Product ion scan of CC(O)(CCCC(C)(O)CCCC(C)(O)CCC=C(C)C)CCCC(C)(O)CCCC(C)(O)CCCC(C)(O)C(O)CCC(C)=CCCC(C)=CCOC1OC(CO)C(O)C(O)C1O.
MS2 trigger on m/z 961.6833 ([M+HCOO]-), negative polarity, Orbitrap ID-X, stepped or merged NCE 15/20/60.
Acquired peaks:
59.0135	999
71.0135	798
89.0240	412
101.0242	343
